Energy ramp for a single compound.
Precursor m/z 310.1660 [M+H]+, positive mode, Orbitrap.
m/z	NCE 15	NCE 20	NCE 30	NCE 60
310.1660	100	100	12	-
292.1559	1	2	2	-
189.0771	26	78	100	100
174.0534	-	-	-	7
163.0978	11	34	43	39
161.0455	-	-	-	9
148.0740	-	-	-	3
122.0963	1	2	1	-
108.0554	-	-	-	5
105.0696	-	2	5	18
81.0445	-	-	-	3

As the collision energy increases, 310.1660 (C17H20N5O+) gives way to 189.0771 (C9H9N4O+) as the dominant ion.
{"formula": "C17H19N5O", "smiles": "c1(CC)nc2c(NC(=O)NCCc3ccccc3)cccn2n1", "name": "3-{2-ETHYL-[1,2,4]TRIAZOLO[1,5-A]PYRIDIN-8-YL}-1-(2-PHENYLETHYL)UREA"}
